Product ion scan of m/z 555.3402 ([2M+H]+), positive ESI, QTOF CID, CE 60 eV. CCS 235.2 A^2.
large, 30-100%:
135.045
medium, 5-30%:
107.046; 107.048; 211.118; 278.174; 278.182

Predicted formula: C16H23NO3. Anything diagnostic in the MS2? 135.045 = methylenedioxybenzyl or methoxybenzoyl. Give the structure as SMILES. COc1cccc(C(=O)N2CCCOC(C(C)C)C2)c1.
